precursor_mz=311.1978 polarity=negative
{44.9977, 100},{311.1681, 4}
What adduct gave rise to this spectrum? [M+HCOO]-. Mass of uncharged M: 266.1994. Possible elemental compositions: C15H26N2O2 (+0.6 ppm), C8H26N8S (-1.9 ppm), C12H27FN2O3 (-3.7 ppm), C10H27ClN6 (+3.8 ppm). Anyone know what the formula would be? C15H26N2O2. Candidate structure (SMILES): O=C(NC1CCOC1)NC1CCC2CCCCC2C1. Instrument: Orbitrap ID-X. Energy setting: NCE 20.
